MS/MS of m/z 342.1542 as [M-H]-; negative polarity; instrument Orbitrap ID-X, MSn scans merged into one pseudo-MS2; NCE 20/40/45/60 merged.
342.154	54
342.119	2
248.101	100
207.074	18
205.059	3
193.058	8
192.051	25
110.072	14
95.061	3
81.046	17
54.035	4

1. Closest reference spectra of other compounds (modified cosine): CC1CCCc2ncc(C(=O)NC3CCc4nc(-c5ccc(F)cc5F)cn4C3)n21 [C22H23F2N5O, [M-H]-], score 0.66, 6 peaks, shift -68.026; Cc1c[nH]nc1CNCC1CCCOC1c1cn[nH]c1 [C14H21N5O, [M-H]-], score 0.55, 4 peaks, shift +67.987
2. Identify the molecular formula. C18H19F2N5
3. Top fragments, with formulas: 248.101 C13H12F2N3-; 207.074 C11H9F2N2-; 192.051 C10H6F2N2-; 110.072 C5H8N3-; 81.046 C4H5N2-
4. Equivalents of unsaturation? 11
5. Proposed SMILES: c12nc(-c3ccc(F)cc3F)cn1CC(NCc1[nH]ncc1C)CC2
